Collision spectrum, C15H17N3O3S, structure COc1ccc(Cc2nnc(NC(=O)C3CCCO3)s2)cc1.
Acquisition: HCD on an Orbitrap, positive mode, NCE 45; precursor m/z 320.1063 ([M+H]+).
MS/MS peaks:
big peaks, >30%	71.049 [C4H7O+], 114.012 [C3H4N3S+], 121.064 [C8H9O+], 222.070 [C10H12N3OS+]
mid-size peaks, 5-30%	75.001
small peaks, <5%	41.038 [C3H5+], 43.054 [C3H7+], 58.995, 184.054 [C7H10N3OS+], 248.049 [C11H10N3O2S+], 320.107 [C15H18N3O3S+]
